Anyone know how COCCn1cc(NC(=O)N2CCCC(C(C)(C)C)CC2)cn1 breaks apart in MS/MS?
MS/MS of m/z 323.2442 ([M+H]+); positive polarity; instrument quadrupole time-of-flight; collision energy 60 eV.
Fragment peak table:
mz,intensity,formula
168.077,167,C7H10N3O2+
156.176,24,C10H22N+
136.052,999,C6H6N3O+
120.020,26,C5H2N3O+
118.041,53,C6H4N3+
110.036,167,C4H4N3O+
109.040,626,C5H5N2O+
108.057,195,C5H6N3+
108.033,52,C5H4N2O+
93.046,136,C5H5N2+
82.042,22,C3H4N3+
82.030,46,C4H4NO+
81.046,485,C4H5N2+
